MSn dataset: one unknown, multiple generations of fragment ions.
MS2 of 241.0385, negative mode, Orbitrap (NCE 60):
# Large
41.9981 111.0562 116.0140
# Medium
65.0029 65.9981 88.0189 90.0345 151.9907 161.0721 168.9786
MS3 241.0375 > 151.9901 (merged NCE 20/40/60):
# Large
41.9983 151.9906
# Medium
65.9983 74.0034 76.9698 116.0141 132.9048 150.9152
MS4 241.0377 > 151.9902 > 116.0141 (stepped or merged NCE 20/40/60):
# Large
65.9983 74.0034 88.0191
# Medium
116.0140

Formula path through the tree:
C10H10ClN2O3- -(C3H7NO2)-> C7H3ClNO- -(ClH)-> C7H2NO-
- Determine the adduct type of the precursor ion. [M-H]-
- Formula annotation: C10H11ClN2O3
- Resolved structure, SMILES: N(C)(C)C(=O)Nc1ccc(C(=O)O)c(Cl)c1
